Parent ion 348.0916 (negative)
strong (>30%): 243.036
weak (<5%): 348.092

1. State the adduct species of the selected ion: [M-H]-
2. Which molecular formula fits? C18H15N5OS
3. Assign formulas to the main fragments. 243.036 C11H7N4OS-
4. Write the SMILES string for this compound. c1(-n2ncc3c(=O)[nH]c(SCCc4cccnc4)nc32)ccccc1
5. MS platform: Bruker timsTOF Pro 2
6. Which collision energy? 20/40/60 eV combined
7. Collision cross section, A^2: 184.4
